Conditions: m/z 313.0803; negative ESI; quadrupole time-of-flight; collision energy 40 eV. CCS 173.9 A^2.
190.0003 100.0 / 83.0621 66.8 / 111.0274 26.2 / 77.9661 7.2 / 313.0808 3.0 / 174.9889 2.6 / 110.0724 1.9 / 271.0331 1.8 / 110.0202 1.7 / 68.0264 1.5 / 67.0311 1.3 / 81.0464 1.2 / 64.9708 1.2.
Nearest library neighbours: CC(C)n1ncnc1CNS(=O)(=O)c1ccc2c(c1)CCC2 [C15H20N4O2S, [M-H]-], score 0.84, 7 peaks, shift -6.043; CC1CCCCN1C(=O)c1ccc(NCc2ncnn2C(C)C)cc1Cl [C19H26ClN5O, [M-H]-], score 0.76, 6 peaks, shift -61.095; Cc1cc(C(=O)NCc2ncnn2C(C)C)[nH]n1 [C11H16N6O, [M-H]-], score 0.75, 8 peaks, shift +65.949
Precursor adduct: [M-H]-
Top-ranked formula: C12H18N4O2S2
Precursor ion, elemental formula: C12H17N4O2S2-
Note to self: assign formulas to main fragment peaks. 190.0003 C6H8NO2S2-, 111.0274 C6H7S-, 77.9661 NO2S-
How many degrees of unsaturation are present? 6
Contained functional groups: sulfonamide; thiophene
Output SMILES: Cc1cc(S(=O)(=O)NCc2ncnn2C(C)C)sc1C
